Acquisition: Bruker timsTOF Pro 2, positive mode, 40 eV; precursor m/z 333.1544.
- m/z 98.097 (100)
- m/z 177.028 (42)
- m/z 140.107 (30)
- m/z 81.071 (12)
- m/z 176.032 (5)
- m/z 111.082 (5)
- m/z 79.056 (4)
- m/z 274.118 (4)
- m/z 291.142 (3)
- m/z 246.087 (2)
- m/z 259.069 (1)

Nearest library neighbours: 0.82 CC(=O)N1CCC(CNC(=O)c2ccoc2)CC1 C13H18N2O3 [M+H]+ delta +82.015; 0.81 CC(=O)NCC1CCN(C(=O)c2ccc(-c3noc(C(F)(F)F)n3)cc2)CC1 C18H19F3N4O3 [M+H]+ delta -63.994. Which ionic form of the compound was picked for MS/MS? [M+H]+. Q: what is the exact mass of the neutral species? 332.1460. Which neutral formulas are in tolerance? C11H20F4N4O3 (-0.1 ppm), C11H21ClN8O2 (-1.4 ppm), C9H25FN6O2S2 (+2.0 ppm), C14H19F3N4O2 (+3.4 ppm); 48 CHNOPSFCl formulas within 10 ppm. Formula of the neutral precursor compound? C14H19F3N4O2. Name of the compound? N-(1-acetylazepan-4-yl)-1-methyl-5-(trifluoromethyl)-1H-pyrazole-3-carboxamide. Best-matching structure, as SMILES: CC(=O)N1CCCC(NC(=O)c2cc(C(F)(F)F)n(C)n2)CC1.
